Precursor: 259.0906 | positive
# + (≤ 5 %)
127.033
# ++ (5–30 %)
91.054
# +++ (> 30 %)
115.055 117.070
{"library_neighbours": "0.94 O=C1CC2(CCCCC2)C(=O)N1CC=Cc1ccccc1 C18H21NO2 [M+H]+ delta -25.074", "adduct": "[M+H]+", "candidate_formulas": "C14H14N2OS (+2.5 ppm), C9H9F3N6 (-2.9 ppm), C6H13ClF2N6O (+10.0 ppm); 27 CHNOPSFCl formulas within 10 ppm", "formula": "C14H14N2OS", "precursor_ion": "C14H15N2OS+", "fragments": "117.070 C9H9+; 115.055 C9H7+; 91.054 C7H7+", "rdbe": "9", "smiles": "Cc1csc(NC(=O)C2(c3ccccc3)CC2)n1", "instrument": "Bruker timsTOF Pro 2", "collision_energy": "40 eV", "ccs": "157.6"}
